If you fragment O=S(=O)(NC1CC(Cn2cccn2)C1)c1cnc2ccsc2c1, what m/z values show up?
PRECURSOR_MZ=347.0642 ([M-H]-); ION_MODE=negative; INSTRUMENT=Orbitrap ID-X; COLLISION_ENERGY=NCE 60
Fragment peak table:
63.9623:143[O2S-] 64.9702:87[HO2S-] 67.0301:114[C3H3N2-] 134.0073:498[C7H4NS-] 148.0230:999 173.0184:28 174.9977:57 175.0340:28 177.9974:23 180.9667:39[C7H3NOS2-] 197.9695:59[C7H4NO2S2-]
